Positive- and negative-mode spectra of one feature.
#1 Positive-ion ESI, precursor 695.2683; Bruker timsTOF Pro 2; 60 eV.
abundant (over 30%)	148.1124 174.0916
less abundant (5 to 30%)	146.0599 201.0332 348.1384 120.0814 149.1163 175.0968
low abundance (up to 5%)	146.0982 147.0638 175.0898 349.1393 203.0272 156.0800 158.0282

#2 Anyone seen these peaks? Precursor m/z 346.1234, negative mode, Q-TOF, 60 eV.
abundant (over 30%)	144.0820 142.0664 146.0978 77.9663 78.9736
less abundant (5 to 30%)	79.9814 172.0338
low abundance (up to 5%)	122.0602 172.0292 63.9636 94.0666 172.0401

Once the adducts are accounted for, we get 347.1305 from 695.2683 as [2M+H]+, 347.1307 from 346.1234 as [M-H]-.
Q: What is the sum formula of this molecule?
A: C17H21N3O3S
Q: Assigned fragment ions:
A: from the [M-H]- precursor, 146.0978 C10H12N-, 144.0820 C10H10N-, 142.0664 C10H8N-, 78.9736 HNO2S-, 77.9663 NO2S-
Q: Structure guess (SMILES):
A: c1cc(C)cc2c1CCCN2C(=O)c1[nH]c(C)c(S(N)(=O)=O)c1C
